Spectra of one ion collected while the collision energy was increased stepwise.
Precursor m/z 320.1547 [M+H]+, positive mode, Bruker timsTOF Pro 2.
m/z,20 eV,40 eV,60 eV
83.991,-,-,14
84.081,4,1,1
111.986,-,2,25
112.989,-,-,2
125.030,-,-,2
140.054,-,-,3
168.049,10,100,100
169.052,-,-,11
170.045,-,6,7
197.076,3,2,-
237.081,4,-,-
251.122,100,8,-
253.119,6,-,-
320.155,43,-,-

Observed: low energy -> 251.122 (C13H19N2OS+) base peak; high energy -> 168.049 (C8H10NOS+) base peak.
Neutral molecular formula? C15H21N5OS
Compound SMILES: CC(C)(C)c1nc(C(=O)N2CCCC(n3cncn3)C2)cs1
Name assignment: 1-(2-tert-butyl-1,3-thiazole-4-carbonyl)-3-(1H-1,2,4-triazol-1-yl)piperidine
